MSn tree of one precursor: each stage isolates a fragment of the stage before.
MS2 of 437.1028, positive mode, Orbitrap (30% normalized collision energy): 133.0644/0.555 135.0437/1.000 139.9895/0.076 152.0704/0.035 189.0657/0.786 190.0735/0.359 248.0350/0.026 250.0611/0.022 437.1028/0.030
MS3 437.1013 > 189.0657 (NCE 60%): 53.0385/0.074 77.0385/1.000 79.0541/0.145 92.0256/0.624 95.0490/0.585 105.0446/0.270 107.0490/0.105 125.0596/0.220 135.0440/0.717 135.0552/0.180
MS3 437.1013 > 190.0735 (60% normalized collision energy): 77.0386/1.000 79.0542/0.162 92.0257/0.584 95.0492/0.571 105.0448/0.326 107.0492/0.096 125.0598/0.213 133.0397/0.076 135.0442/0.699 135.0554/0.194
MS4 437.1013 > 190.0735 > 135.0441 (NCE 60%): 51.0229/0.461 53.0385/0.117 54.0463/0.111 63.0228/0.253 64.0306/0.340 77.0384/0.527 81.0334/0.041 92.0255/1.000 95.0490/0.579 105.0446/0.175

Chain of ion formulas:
C22H18ClN4O4+ -(C12H9ClN2O2)-> C10H9N2O2+
1. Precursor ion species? [M+H]+
2. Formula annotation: C22H17ClN4O4
3. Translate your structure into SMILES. COc1ccc(-c2nnc(COc3ccc(NC(=O)c4cccnc4Cl)cc3)o2)cc1
4. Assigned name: 2-CHLORO-N-(4-{[5-(4-METHOXYPHENYL)-1,3,4-OXADIAZOL-2-YL]METHOXY}PHENYL)PYRIDINE-3-CARBOXAMIDE
